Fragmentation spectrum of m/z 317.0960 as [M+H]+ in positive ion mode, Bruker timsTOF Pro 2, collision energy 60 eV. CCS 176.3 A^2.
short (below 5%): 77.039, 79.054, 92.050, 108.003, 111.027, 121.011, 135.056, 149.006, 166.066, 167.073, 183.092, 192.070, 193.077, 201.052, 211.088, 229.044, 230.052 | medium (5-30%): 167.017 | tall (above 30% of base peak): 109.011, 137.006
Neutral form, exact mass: 316.0882. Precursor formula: C16H17N2O3S+. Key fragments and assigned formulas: 167.017 C8H7O2S+, 137.006 C7H5OS+, 109.011 C6H5S+. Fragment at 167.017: C8H7O2S+. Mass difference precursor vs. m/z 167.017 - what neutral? C8H10N2O. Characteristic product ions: 77.039 = phenyl. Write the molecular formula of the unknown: C16H16N2O3S. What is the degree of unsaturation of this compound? 10. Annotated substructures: amide; benzene ring; thiophene. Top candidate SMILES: CC(=O)Nc1cccc(NC(=O)c2cc3c(s2)CCOC3)c1.
